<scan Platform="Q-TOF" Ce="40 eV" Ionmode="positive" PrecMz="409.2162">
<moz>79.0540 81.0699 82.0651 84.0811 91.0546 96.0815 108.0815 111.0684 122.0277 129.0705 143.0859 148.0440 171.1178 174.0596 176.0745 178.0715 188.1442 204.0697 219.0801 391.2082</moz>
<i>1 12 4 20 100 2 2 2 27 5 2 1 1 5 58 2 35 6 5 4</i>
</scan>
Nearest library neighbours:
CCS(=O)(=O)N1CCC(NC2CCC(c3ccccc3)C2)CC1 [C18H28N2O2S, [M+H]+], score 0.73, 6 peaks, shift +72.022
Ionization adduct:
[M+H]+
Empirical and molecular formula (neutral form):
C21H32N2O4S
Which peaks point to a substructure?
91.0546 = benzyl/tropylium; 84.0811 = tetrahydropyridinium (piperidine type)
Write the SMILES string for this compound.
CCS(=O)(=O)N1CCC(C(=O)N(Cc2ccccc2)CC2(O)CCCC2)CC1
